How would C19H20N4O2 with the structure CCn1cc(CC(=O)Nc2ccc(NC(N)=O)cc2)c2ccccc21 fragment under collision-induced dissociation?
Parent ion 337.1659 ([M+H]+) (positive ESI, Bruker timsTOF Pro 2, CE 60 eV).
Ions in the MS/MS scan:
```text
77.0383: I = 5
80.0493: I = 3
91.0543: I = 2
102.0332: I = 2
103.0544: I = 13
107.0607: I = 11
115.0541: I = 4
117.0575: I = 4
128.0498: I = 5
130.0657: I = 100
135.0564: I = 3
143.0613: I = 6
143.0736: I = 25
158.0973: I = 46
```
Ion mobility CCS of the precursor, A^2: 185.7
